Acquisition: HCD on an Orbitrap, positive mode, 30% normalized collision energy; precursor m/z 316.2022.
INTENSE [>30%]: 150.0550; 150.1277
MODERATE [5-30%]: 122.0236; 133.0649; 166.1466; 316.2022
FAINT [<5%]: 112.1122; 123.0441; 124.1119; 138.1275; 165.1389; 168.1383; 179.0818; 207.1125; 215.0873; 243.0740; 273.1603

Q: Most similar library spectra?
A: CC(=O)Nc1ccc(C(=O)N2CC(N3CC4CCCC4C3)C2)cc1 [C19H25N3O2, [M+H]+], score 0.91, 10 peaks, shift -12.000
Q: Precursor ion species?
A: [M+H]+
Q: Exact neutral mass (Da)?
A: 315.1947
Q: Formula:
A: C18H25N3O2
Q: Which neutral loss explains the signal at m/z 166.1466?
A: C8H8NO2
Q: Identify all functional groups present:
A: amide; tertiary amine; pyridine; pyrrolidine
Q: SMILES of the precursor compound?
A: CCOc1ccc(C(=O)N2CC(N3CC4CCCC4C3)C2)cn1
